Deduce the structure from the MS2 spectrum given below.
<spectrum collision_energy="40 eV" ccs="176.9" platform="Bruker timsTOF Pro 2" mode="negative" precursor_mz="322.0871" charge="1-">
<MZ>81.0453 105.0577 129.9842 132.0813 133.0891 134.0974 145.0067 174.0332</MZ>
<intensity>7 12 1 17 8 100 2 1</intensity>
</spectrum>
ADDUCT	[M-H]-
FORMULA	C14H17N3O4S
GROUPS	carboxylic acid; aniline nitrogen; sulfonamide; benzene ring; pyrazole
NAME	3-[3-(N-methyl-1-methyl-1H-pyrazole-3-sulfonamido)phenyl]propanoic acid
SMILES	CN(c1cccc(CCC(=O)O)c1)S(=O)(=O)c1ccn(C)n1
